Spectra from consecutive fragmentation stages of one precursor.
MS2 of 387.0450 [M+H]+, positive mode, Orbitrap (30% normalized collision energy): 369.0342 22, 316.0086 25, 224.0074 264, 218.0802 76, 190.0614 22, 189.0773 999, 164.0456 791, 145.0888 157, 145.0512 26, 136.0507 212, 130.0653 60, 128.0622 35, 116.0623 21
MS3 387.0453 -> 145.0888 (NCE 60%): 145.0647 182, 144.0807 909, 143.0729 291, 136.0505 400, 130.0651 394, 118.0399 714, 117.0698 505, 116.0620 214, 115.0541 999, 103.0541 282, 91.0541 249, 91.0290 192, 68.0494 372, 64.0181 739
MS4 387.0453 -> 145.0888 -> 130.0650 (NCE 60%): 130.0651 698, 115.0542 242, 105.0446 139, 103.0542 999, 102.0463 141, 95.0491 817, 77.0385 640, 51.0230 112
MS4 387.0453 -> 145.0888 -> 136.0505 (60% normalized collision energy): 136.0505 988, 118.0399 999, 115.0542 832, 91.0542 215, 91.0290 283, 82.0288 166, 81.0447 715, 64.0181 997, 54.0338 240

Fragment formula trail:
C17H16BrN4O2+ -(C7H5BrN3O2)-> C10H11N+ -(CH3)-> C9H8N+
Q: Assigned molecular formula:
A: C17H15BrN4O2
Q: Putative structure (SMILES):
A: O=C(c1ccc2[nH]cnc2n1)N1CCOC(c2ccc(Br)cc2)C1
